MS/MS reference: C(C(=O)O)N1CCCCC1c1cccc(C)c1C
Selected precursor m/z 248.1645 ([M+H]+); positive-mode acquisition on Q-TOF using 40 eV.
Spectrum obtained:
up to 5% at m/z 103.0544 [C8H7+] / 104.0630 [C8H8+] / 116.0626 [C9H8+] / 157.1014 [C12H13+].
5 to 30% at m/z 91.0547 [C7H7+] / 105.0703 [C8H9+] / 115.0551 [C9H7+] / 117.0703 [C9H9+] / 128.0648 / 129.0706 [C10H9+] / 130.0782 [C10H10+] / 131.0856 [C10H11+] / 143.0860 [C11H11+] / 145.1019 [C11H13+] / 158.1098 [C12H14+] / 173.1338 [C13H17+].
over 30% at m/z 119.0860 [C9H11+].
Ion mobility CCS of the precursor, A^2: 157.2
